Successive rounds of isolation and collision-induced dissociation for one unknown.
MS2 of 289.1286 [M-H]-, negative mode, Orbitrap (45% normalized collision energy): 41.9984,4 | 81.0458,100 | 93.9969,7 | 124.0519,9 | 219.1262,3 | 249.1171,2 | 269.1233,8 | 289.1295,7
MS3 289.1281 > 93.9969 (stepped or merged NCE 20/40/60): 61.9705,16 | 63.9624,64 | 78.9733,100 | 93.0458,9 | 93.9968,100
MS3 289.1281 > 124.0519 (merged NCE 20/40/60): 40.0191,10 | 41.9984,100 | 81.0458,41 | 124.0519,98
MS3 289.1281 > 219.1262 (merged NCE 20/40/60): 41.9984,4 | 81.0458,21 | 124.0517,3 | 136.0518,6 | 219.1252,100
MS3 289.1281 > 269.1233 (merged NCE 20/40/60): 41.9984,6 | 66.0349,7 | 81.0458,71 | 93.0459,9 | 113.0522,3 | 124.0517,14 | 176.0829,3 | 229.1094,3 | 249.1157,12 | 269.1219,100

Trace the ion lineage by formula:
C12H16F3N4O- -(C7H10F3N)-> C5H6N3O-
C12H16F3N4O- -(CHF3)-> C11H15N4O-
C12H16F3N4O- -(FH)-> C12H15F2N4O-
Predicted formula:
C12H17F3N4O
Identify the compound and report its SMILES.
Cc1ncc(C(=O)NC2CCN(CC(F)(F)F)CC2)[nH]1
